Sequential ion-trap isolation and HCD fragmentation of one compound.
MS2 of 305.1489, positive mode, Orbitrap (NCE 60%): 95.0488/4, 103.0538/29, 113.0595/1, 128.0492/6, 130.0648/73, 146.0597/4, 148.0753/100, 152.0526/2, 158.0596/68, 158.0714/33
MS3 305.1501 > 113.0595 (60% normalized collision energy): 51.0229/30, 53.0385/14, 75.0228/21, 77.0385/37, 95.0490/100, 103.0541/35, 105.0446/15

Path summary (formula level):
C16H21N2O4+ -(C10H12N2O2)-> C6H9O2+
Give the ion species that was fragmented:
[M+H]+
Provide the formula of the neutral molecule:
C16H20N2O4
Which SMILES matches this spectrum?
COCC(C)(CC(=O)O)NC(=O)c1cccc2c1ccn2C
